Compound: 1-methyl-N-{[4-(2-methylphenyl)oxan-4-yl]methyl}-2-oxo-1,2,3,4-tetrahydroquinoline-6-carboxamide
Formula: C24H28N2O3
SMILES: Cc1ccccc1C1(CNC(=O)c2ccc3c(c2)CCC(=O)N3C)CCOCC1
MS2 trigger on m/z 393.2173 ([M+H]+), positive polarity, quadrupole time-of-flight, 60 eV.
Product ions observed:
big peaks [>30%]: 160.077 / 188.071
mid-size peaks [5-30%]: 91.055 / 115.055 / 117.058 / 118.065 / 132.082 / 142.066
Ion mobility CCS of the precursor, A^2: 201.3
